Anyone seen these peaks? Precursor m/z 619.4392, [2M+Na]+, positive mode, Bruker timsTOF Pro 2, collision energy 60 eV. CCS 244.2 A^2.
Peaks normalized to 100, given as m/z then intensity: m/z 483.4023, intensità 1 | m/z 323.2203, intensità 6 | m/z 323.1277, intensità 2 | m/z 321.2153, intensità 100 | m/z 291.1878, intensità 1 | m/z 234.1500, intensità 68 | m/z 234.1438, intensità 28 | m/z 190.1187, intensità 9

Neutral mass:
298.2256
Empirical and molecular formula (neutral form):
C16H30N2O3
Structure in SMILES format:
C(OC)C1(CN2CCCC(O)(CC(=O)N(C)C)C2)CCC1
